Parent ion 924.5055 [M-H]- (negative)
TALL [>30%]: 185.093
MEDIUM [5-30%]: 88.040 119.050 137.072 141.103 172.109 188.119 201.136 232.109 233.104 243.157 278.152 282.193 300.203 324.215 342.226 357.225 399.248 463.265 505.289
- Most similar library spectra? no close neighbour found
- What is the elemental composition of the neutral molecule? C43H67N13O10
- Deduced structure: CCC(C)C(NC(=O)C(Cc1ccc(O)cc1)NC(=O)C(NC(=O)C(CCCN=C(N)N)NC(=O)CNC)C(C)C)C(=O)NC(Cc1cnc[nH]1)C(=O)N1CCCC1C(=O)NC(C)C(=O)O
- Instrument: Orbitrap ID-X
- Which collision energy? 45% (normalized)
